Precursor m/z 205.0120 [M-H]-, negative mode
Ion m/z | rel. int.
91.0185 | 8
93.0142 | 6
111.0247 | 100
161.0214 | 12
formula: C8H5F3O3
fragments: 161.0214 C7H4F3O-; 111.0247 C6H4FO-; 93.0142 C6H2F-; 91.0185 C6H3O-
groups: carboxylic acid, benzene ring, aryl fluoride
name: 2-(difluoromethoxy)-6-fluorobenzoic acid
smiles: O=C(O)c1c(F)cccc1OC(F)F
instrument: Orbitrap ID-X
collision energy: merged NCE 15/20/60
